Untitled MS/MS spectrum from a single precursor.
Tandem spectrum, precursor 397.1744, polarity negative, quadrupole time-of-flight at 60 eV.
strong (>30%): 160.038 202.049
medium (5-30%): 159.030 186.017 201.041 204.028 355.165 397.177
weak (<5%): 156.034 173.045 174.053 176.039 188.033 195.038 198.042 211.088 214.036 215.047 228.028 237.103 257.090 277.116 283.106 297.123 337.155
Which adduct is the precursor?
[M-H]-
Calc. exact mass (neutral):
398.1817
Ion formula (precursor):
C20H24F3N2O3-
Peak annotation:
355.165 C18H22F3N2O2-; 202.049 C9H7F3NO-; 201.041 C9H6F3NO-; 186.017 C8H3F3NO-; 160.038 C7H5F3N-
Write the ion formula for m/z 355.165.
C18H22F3N2O2-
Neutral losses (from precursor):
C2H2O (ketene) to 355.165
What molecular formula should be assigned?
C20H25F3N2O3
Sum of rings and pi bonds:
8
Key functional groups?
amide; benzene ring; morpholine; trifluoromethyl
Suggested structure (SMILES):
CC(=O)Nc1cc(C(=O)N2CC(C)(C)OC3(CCCC3)C2)cc(C(F)(F)F)c1
